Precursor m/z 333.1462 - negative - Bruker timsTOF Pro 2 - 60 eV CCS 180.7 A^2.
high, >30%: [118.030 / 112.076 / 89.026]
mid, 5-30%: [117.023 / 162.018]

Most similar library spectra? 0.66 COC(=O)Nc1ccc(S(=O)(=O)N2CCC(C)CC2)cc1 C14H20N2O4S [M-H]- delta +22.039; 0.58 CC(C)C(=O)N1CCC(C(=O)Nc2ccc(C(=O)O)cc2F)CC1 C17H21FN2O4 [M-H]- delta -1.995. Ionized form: [M-H]-. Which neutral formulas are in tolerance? C8H24F2N8S2 (+0.4 ppm), C9H24ClFN6O4 (+0.9 ppm), C17H22N2O5 (+1.8 ppm), C11H24F2N2O7 (-5.0 ppm), C15H21F3N2O3 (+9.1 ppm); 49 CHNOPSFCl formulas within 10 ppm. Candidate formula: C17H22N2O5. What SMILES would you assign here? COC(=O)Nc1cccc(C(=O)OCCN2CCCCCC2=O)c1.
